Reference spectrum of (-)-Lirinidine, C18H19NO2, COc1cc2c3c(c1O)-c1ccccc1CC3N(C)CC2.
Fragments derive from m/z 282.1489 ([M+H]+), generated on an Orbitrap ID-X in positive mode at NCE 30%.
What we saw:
191.086 5 C15H11+
219.081 32 C16H11O+
236.083 4 C16H12O2+
251.107 100 C17H15O2+
282.149 2 C18H20NO2+
